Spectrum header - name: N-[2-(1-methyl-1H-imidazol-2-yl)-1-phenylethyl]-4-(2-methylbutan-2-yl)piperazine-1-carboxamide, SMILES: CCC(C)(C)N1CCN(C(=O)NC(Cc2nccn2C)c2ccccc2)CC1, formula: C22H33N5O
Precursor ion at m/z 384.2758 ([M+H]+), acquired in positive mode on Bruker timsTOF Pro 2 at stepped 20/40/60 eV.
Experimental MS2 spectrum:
87.0926 0.03 (C4H11N2+) / 157.1710 0.11 (C9H21N2+) / 183.0926 0.04 (C12H11N2+) /
185.1083 1.00 (C12H13N2+) / 228.1142 0.87 (C13H14N3O+) / 384.2777 0.06 (C22H34N5O+)
CCS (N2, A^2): 206.4
